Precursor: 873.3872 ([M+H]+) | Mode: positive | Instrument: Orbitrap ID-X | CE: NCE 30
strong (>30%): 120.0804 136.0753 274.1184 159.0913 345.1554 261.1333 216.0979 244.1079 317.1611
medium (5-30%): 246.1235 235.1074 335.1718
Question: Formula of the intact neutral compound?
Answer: C42H52N10O11
Question: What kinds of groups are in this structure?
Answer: amide; phenol; alcohol; primary amine; benzene ring; indole
Question: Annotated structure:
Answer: CC(NC(=O)CN)C(=O)NC(CO)C(=O)NC(Cc1ccccc1)C(=O)NC(Cc1ccc(O)cc1)C(=O)NC(CO)C(=O)NC(Cc1c[nH]c2ccccc12)C(=O)NCC(N)=O
Question: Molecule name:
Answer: Leucokinin VIII
